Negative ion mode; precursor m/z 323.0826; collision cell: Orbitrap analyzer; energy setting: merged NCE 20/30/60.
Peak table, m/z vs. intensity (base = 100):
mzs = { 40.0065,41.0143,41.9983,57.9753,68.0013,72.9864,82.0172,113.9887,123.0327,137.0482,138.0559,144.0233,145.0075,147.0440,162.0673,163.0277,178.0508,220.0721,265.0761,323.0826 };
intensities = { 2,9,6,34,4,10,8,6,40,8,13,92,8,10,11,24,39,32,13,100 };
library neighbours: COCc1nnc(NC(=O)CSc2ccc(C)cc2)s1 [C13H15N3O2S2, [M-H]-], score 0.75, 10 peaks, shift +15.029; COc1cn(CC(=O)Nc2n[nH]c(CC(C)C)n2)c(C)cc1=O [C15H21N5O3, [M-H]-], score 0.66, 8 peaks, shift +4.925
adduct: [M-H]-
candidate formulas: C14H17F4O2P (-1.1 ppm), C13H16N4O4S (+2.0 ppm), C16H12F4N2O (+4.0 ppm); 36 CHNOPSFCl formulas within 5 ppm
formula: C13H16N4O4S
smiles: COCc1nnc(NC(=O)Cn2cc(OC)c(=O)cc2C)s1
